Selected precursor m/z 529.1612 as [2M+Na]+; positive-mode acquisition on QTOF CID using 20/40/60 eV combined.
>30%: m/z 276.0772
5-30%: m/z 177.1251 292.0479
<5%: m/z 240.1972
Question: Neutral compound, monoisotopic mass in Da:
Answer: 253.0851
Question: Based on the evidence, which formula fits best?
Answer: C14H11N3O2
